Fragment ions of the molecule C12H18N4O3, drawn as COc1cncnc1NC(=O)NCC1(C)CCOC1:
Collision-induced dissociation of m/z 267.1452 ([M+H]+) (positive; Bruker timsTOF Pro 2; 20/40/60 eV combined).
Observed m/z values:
**INTENSE** 111.0427; 126.0665
**MODERATE** 83.0477; 116.1078; 152.0461; 267.1469
**FAINT** 79.0295; 109.0402
CCS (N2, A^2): 212.4
